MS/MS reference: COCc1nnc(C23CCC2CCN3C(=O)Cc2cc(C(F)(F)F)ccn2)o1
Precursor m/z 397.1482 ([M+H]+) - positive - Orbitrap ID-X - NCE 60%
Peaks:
**high** 96.080 [C6H10N+], 178.048, 188.032 [C8H5F3NO+]
**mid** 82.065, 94.065 [C6H8N+], 121.076 [C7H9N2+], 160.037 [C7H5F3N+]
**low** 55.054 [C4H7+], 68.049 [C4H6N+], 79.054 [C6H7+], 80.049 [C5H6N+], 81.069 [C6H9+], 94.052 [C5H6N2+], 100.075, 111.055 [C5H7N2O+], 122.083 [C7H10N2+], 140.030 [C7H4F2N+], 150.103 [C8H12N3+]
